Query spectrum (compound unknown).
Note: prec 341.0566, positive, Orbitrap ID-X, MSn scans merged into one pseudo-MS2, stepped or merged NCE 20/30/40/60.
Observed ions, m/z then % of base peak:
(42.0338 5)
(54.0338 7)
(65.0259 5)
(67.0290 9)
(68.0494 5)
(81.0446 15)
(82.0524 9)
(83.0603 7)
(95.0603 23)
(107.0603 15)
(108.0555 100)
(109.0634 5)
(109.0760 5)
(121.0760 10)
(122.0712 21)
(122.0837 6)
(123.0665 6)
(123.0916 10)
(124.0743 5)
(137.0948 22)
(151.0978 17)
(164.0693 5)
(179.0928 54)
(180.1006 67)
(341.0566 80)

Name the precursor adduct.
[M+H]+
Molecular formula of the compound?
C14H14Cl2N4O2
Tentative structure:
c1c(Cl)ccc(Cl)c1OC(C)C(=O)NN=Cc1ccnn1C
